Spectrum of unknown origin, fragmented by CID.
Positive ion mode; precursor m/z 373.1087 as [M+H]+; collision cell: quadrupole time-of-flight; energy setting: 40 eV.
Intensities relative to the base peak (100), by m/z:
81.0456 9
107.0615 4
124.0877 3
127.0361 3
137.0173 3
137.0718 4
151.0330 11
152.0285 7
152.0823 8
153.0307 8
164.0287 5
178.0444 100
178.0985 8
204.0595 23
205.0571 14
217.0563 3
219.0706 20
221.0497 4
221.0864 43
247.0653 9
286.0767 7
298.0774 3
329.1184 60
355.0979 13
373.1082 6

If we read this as [M+H]+, the neutral should be 373.1087 - 1.0073 = 372.1014 Da.
formula_candidates=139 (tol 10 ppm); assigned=C16H16N6O3S; error=+2.6 ppm; rdbe=12
With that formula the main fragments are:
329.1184 C15H17N6OS+, loss of carbon dioxide (CO2)
221.0864 C10H13N4S+, loss of C6H4N2O3
219.0706 C10H11N4S+, loss of C6H6N2O3
204.0595 C10H10N3S+, loss of C6H7N3O3
178.0444 C8H8N3S+, loss of C8H9N3O3
Pretty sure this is Cn1nc(C(=O)O)cc1C(=O)N1CCN(c2ncnc3ccsc23)CC1 - formula checks out as C16H16N6O3S.
